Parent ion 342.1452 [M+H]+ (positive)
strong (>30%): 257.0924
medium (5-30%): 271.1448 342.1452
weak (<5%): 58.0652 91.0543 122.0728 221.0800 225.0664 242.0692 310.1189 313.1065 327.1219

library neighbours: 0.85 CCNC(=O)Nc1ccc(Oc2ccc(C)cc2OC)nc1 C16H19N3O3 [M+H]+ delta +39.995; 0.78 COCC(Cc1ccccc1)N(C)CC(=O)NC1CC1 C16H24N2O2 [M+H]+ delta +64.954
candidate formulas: C10H21ClFN7O3 (+0.2 ppm), C18H19N3O4 (+1.1 ppm), C21H18F3N (-3.5 ppm), C12H20N7O3P (+4.1 ppm); 26 CHNOPSFCl formulas within 5 ppm
formula: C18H19N3O4
fragments: 271.1448 C16H19N2O2+; 257.0924 C14H13N2O3+; 122.0728 C8H10O+
smiles: C1(CC)NC(=O)N(c2ccc(Oc3ccc(C)c(OC)c3)nc2)C1=O
name: AUT1
instrument: Orbitrap ID-X
collision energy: 45% (normalized)
